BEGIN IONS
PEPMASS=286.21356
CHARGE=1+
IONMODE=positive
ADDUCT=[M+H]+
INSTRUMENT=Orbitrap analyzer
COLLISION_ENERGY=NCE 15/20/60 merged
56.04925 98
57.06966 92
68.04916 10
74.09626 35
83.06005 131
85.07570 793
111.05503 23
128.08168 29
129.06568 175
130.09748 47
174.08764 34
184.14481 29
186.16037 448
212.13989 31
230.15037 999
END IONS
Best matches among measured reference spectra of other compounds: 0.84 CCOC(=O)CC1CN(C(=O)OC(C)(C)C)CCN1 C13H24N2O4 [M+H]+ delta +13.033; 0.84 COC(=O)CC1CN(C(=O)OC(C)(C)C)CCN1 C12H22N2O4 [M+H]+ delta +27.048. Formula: C14H27N3O3. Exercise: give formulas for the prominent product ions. 230.15037 C10H20N3O3+; 186.16037 C9H20N3O+; 130.09748 C5H12N3O+; 129.06568 C5H9N2O2+; 85.07570 C4H9N2+; 83.06005 C4H7N2+; 57.06966 C4H9+; 56.04925 C3H6N+. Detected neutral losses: C4H8 (butene) to 230.15037, C5H8O2 (a Boc group, as isobutene + CO2) to 186.16037. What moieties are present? amide; secondary amine; carbamate; piperazine. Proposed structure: CC(C)(C)OC(=O)N1CCNC(C(=O)NC(C)(C)C)C1.
